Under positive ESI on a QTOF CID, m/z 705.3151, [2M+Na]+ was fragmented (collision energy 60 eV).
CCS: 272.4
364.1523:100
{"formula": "C20H23NO4"}
